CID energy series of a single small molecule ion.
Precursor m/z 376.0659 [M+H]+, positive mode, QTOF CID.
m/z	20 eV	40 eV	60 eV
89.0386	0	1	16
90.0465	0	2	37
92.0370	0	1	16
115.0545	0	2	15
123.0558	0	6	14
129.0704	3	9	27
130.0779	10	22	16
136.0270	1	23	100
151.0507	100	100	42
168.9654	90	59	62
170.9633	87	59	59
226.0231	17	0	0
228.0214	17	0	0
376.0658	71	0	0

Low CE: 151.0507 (C7H7N2O2+) most intense. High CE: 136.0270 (C6H4N2O2+) most intense.
Write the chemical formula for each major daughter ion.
226.0231 C10H13BrN+; 168.9654 C7H6Br+; 151.0507 C7H7N2O2+; 136.0270 C6H4N2O2+; 130.0779 C10H10+; 129.0704 C10H9+; 123.0558 C6H7N2O+; 115.0545 C9H7+
Formula:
C17H18BrN3O2
Any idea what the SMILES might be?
N(C(=O)N1CC(Cc2ccccc2Br)C1)c1cccnc1OC
